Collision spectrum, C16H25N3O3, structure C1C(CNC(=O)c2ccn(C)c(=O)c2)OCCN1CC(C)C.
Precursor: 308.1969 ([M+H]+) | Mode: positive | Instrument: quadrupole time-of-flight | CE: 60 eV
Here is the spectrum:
strong (>30%): 80.050 108.045
medium (5-30%): 67.018 72.081 78.034 82.065 98.061 100.076 109.052 110.060 136.040 138.055
weak (<5%): 67.042 88.075 94.065 100.112 135.055 153.066 165.067
